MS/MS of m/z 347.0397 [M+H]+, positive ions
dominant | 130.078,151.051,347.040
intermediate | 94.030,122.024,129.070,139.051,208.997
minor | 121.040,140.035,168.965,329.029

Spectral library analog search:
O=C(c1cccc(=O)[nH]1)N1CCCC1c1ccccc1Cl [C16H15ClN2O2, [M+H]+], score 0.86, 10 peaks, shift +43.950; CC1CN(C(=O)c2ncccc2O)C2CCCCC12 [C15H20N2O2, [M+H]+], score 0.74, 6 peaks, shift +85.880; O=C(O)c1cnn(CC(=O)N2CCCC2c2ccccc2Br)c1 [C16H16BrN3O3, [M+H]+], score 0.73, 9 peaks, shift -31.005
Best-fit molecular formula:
C16H15BrN2O2
What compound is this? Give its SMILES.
O=C(c1cc(O)ccn1)N1CC(Cc2ccccc2Br)C1
Instrument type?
Bruker timsTOF Pro 2
Which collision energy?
20 eV
Collision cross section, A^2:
173.7
